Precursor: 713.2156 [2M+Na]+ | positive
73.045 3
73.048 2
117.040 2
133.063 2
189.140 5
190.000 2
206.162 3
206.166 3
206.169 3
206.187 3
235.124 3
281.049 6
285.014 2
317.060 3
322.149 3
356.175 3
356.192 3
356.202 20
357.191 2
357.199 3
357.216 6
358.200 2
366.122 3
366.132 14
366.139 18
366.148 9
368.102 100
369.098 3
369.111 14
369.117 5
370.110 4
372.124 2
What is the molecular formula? C17H16FN3O4. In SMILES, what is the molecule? Cc1noc(C2CC(O)CN2C(=O)C2=Cc3cc(F)ccc3OC2)n1. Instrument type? Bruker timsTOF Pro 2. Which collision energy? 60 eV. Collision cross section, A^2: 252.2.
